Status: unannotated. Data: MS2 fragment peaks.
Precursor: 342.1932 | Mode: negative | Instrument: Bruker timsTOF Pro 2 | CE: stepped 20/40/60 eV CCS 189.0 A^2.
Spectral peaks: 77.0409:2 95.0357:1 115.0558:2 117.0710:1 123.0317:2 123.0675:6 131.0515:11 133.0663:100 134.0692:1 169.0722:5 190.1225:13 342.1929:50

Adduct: [M-H]-
Neutral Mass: 343.2008
Precursor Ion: C18H24N5O2-
Fragments: 190.1225 C12H16NO-; 133.0663 C9H9O-; 131.0515 C9H7O-
Formula: C18H25N5O2
Rdbe: 9
Groups: urea; benzene ring; morpholine
Smiles: CCn1cnnc1CNC(=O)N1CCOC(CCc2ccccc2)C1
Name: N-[(4-ethyl-4H-1,2,4-triazol-3-yl)methyl]-2-(2-phenylethyl)morpholine-4-carboxamide
